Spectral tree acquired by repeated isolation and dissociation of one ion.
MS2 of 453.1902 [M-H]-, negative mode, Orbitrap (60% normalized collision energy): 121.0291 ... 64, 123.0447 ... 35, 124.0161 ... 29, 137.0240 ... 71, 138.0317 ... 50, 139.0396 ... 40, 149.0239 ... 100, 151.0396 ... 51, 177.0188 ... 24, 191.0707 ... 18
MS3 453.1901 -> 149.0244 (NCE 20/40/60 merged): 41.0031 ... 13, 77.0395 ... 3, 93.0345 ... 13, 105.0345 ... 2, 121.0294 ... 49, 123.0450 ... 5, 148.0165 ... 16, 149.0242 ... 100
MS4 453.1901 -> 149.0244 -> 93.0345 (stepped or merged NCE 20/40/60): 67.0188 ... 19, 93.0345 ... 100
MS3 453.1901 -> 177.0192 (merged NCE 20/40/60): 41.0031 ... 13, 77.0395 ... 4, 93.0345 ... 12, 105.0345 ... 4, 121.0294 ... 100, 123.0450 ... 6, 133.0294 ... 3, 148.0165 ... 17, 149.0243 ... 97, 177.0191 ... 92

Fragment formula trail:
C26H29O7- -(C18H24O4)-> C8H5O3- -(C2O2)-> C6H5O-
C26H29O7- -(C17H24O3)-> C9H5O4-
Neutral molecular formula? C26H30O7. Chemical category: Phenylpropanoids and polyketides > Flavonoids > Flavans. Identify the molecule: Kushenol I. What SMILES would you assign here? C=C(C)C(CC=C(C)C)Cc1c(O)cc(OC)c2c1OC(c1ccc(O)cc1O)C(O)C2=O. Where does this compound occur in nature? Sophora flavescens, Megaselia flavescens, Gentiana straminea and others.
